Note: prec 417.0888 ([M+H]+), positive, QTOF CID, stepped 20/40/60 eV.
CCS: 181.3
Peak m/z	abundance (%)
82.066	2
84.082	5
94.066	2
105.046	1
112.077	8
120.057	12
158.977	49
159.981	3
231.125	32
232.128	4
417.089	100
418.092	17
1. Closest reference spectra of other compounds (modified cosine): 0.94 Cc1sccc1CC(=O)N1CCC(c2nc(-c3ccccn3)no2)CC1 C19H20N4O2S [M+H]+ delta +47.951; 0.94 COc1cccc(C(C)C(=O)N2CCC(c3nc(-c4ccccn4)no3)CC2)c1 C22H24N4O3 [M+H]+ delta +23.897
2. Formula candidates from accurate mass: C20H18Cl2N4O2 (+2.0 ppm), C15H23ClF6S2 (-4.5 ppm), C16H22ClN4O3PS (-5.7 ppm), C17H24Cl2F2O3S (+5.8 ppm), C12H17Cl2F3N8O (-9.4 ppm); 277 CHNOPSFCl formulas within 10 ppm
3. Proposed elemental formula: C20H18Cl2N4O2
4. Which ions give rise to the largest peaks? 231.125 C12H15N4O+, 158.977 C7H5Cl2+, 112.077 C6H10NO+, 84.082 C5H10N+
5. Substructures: amide, benzene ring, pyridine, piperidine, aryl chloride
6. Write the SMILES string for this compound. C1CC(c2nc(-c3ccccn3)no2)CCN1C(=O)Cc1c(Cl)cccc1Cl
